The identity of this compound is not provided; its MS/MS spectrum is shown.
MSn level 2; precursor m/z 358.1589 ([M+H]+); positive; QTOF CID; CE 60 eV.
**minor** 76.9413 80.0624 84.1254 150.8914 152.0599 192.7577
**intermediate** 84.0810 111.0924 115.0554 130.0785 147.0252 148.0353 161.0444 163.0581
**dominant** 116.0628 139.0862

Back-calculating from [M+H]+, 358.1589 - 1.0073 yields a neutral mass of 357.1516 Da.
Taking C19H23N3O2S from the 68 candidates at 10 ppm (+1.5 ppm error, RDBE 10).
Working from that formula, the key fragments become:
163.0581 C10H11S+, loss of C9H13N3O2
161.0444 C10H9S+, loss of C9H15N3O2
148.0353 C9H8S+, loss of C10H16N3O2
139.0862 C7H11N2O+, loss of C12H13NOS
116.0628 C9H8+, loss of C10H16N3O2S
115.0554 C9H7+, loss of C10H17N3O2S
84.0810 C5H10N+, loss of C14H14N2O2S; tetrahydropyridinium (piperidine type)
With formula C19H23N3O2S, the structure that explains the spectrum is Cc1noc(C2CCCN(C(=O)CSc3ccc4c(c3)CCC4)C2)n1.
